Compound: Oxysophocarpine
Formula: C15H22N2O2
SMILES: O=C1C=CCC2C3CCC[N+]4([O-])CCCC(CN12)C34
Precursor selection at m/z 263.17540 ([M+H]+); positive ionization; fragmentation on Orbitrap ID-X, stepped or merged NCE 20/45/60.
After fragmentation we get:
96.08056 4 C6H10N+
98.09622 4 C6H12N+
110.09623 2 C7H12N+
136.11192 8 C9H14N+
138.12759 4 C9H16N+
150.12756 7 C10H16N+
159.06771 3 C10H9NO+
177.13861 3 C11H17N2+
203.11786 6 C12H15N2O+
245.16495 21 C15H21N2O+
263.17528 100 C15H23N2O2+
